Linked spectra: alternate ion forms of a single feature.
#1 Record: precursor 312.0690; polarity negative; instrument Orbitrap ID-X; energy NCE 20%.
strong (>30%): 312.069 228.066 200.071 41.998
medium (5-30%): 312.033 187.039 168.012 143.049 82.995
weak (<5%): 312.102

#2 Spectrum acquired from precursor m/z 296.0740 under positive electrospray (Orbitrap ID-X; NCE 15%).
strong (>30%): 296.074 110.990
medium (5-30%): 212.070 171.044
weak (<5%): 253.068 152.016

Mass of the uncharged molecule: 313.0763 from 312.0690 as [M-H]-, 313.0773 from 296.0740 as [M+H-H2O]+.
{"formula": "C17H15NO3S", "fragments": "from the [M-H]- precursor, 228.066 C13H10NO3-; 200.071 C12H10NO2-; 168.012 C7H6NO2S-; 82.995 C4H3S-; 41.998 CNO-", "smiles": "O=C(NCC(O)c1ccc(-c2ccco2)cc1)c1cccs1"}
